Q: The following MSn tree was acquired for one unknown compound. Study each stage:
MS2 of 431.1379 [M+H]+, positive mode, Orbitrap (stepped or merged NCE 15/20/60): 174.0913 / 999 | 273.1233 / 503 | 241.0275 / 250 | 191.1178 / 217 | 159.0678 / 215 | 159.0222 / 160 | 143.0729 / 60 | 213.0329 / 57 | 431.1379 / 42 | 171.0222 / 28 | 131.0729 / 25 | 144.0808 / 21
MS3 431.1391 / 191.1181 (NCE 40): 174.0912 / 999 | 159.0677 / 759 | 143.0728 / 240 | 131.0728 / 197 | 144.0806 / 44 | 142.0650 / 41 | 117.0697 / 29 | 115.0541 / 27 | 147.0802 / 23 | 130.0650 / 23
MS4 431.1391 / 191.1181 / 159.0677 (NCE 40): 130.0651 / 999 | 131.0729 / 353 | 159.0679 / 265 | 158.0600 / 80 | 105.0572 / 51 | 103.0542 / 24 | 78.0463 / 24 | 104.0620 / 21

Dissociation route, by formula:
C20H23N4O5S+, minus C9H8N2O4S gives C11H15N2O+, minus CH6N gives C10H9NO+
Molecular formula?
C20H22N4O5S
Compound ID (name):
EiM08-26631
Tentative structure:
COc1ccc2[nH]cc(CCNC(=O)c3sc(NC(=O)CCC(=O)O)nc3C)c2c1
